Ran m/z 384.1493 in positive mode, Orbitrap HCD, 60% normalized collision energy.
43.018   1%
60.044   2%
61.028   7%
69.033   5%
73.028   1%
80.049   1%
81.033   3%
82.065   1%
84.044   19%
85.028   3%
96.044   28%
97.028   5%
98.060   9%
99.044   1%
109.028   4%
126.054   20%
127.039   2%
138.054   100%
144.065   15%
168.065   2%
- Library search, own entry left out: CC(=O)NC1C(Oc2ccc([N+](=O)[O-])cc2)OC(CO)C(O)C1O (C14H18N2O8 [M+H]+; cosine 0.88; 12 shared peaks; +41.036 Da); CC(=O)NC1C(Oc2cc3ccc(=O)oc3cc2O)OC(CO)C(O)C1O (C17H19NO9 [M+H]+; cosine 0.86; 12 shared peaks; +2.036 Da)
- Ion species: [M+H]+
- Formula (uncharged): C14H25NO11
- Calculated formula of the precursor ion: C14H26NO11+
- Annotate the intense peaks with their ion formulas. 144.065 C6H10NO3+; 138.054 C7H8NO2+; 126.054 C6H8NO2+; 98.060 C5H8NO+; 97.028 C5H5O2+; 96.044 C5H6NO+; 84.044 C4H6NO+; 61.028 C2H5O2+
- Exam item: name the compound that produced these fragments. N-acetyllactosamine
- SMILES: C1(O)C(OC2C(CO)OC(O)C(NC(C)=O)C2O)OC(CO)C(O)C1O
